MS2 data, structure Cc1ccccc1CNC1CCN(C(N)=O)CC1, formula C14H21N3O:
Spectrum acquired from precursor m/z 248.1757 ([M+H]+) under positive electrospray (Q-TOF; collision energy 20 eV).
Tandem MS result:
84.0815 : 3 "C5H10N+"
105.0702 : 100 "C8H9+"
127.0873 : 8 "C6H11N2O+"
205.1703 : 3 "C13H21N2+"
231.1497 : 11 "C14H19N2O+"
248.1765 : 15 "C14H22N3O+"
